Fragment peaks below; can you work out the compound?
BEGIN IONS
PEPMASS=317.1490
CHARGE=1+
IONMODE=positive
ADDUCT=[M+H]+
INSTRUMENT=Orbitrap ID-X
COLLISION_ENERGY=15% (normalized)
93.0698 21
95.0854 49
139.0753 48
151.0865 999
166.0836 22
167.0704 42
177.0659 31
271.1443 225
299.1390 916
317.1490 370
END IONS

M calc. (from [M+H]+): 317.1490 - 1.0073 = 316.1417 Da
At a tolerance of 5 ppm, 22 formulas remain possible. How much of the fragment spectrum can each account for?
C12H21ClN6O2 +0.9 ppm, 88%
C17H20N2O4 -1.8 ppm, 99%
C10H20N8O2S -4.0 ppm, 98%
Of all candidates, C17H20N2O4 explains the product ions best (-1.8 ppm, RDBE 9).
Candidate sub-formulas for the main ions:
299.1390 C17H19N2O3+, loss of water (H2O)
271.1443 C16H19N2O2+, loss of formic acid (or H2O + CO) (CH2O2)
177.0659 C9H9N2O2+, loss of C8H12O2
167.0704 C9H11O3+, loss of C8H10N2O
151.0865 C8H11N2O+, loss of C9H10O3
139.0753 C8H11O2+, loss of C9H10N2O2
95.0854 C7H11+, loss of C10H10N2O4
For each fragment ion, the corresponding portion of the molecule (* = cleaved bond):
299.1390 *C(=O)C1CC=C(C)CC1C(=O)Nc1ccc(NC(C)=O)cc1
271.1443 *C1CC=C(C)CC1C(=O)Nc1ccc(NC(C)=O)cc1
177.0659 *C(=O)Nc1ccc(NC(C)=O)cc1
167.0704 *C(=O)C1CC(C)=CCC1C(=O)O
Our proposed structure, CC(=O)Nc1ccc(NC(=O)C2CC(C)=CCC2C(=O)O)cc1, matches the formula C17H20N2O4.
